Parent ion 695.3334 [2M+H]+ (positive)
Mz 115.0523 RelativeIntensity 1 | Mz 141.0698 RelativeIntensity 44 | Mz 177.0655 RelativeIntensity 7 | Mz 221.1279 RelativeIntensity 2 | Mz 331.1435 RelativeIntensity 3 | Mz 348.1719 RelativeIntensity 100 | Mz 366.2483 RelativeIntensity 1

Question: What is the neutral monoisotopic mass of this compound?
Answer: 347.1634
Question: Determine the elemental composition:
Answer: C21H21N3O2
Question: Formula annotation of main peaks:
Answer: 348.1719 C21H22N3O2+, 331.1435 C21H19N2O2+, 177.0655 C9H9N2O2+, 141.0698 C11H9+
Question: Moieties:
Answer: amide, urea, benzene ring
Question: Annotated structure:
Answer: CN(Cc1ccc2ccccc2c1)C(=O)c1ccc(CNC(N)=O)cc1
Question: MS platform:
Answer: Bruker timsTOF Pro 2
Question: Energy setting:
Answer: 40 eV
Question: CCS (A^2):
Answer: 249.8
